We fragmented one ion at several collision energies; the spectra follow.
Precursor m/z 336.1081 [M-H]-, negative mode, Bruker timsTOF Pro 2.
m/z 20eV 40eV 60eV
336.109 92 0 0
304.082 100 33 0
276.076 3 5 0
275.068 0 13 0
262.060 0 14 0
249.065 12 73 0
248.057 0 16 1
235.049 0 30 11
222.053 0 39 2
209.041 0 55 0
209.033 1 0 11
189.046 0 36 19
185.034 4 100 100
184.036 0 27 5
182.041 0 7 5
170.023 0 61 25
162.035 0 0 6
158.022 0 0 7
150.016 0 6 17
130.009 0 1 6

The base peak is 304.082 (C14H9F3N5-) when the collision energy is low and 185.034 (C8H4F3N2-) when it is high.
Question: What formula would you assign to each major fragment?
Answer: 304.082 C14H9F3N5-, 262.060 C13H7F3N3-, 249.065 C13H8F3N2-, 235.049 C12H6F3N2-, 222.053 C12H7F3N-, 209.033 C10H4F3N2-, 185.034 C8H4F3N2-, 170.023 C8H3F3N-
Question: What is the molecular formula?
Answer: C15H14F3N5O
Question: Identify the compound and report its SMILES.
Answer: COC1CN(c2ccc(C#N)c(C(F)(F)F)c2)CC1c1c[nH]nn1
Question: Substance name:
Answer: 4-[(3S,4S)-3-methoxy-4-(1H-1,2,3-triazol-4-yl)pyrrolidin-1-yl]-2-(trifluoromethyl)benzonitrile
